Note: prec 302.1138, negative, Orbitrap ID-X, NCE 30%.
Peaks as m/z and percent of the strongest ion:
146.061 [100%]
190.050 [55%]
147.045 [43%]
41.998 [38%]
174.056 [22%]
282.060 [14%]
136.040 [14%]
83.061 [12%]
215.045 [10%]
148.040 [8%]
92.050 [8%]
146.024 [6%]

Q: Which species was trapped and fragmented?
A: [M-H]-
Q: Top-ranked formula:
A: C15H17N3O4
Q: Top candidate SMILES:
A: CC(C)c1noc(CCC(=O)Nc2ccc(C(=O)O)cc2)n1
